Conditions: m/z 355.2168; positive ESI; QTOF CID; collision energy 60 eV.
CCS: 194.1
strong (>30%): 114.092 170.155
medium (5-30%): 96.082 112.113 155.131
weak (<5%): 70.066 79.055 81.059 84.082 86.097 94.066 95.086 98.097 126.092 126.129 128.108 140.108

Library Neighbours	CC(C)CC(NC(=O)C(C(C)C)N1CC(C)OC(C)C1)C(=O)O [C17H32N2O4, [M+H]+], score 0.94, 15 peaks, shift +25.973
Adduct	[M+H]+
Candidate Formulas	C17H30N4O2S (+1.6 ppm), C18H31N2O3P (+6.5 ppm), C17H27FN4O3 (+7.9 ppm); 36 CHNOPSFCl formulas within 10 ppm
Formula	C17H30N4O2S
Fragments	170.155 C10H20NO+; 140.108 C8H14NO+; 114.092 C6H12NO+; 112.113 C7H14N+; 98.097 C6H12N+; 96.082 C6H10N+
Smiles	CC(C)C(C(=O)Nc1nnc(C(C)(C)C)s1)N1CC(C)OC(C)C1
